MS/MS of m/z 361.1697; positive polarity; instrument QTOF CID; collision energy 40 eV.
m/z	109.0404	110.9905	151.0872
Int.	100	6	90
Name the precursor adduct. [M+H]+
Exact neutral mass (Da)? 360.1620
Formula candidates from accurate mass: C16H18F2N8 (+0.5 ppm), C18H24N4O2S (+1.2 ppm), C16H31Cl2FO3 (-2.8 ppm), C15H22F6N2O (-3.4 ppm), C10H23ClF2N8O2 (+6.6 ppm); 74 CHNOPSFCl formulas within 10 ppm
Formula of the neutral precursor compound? C18H24N4O2S
What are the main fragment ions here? 151.0872 C8H11N2O+; 110.9905 C5H3OS+; 109.0404 C5H5N2O+
Functional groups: amide, piperidine, thiophene, pyrazole
Structure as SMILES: Cc1cc(C(=O)N2CCC(NC(=O)c3ccsc3)CC2)nn1C(C)C
